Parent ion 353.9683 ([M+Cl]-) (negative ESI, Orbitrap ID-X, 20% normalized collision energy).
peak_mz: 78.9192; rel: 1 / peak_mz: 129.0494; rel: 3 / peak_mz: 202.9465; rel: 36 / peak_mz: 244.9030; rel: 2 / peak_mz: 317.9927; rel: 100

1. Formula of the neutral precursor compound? C10H14BrN3O2S
2. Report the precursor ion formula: C10H14BrClN3O2S-
3. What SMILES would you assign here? CC(C)CNC(=S)NNC(=O)c1ccc(Br)o1
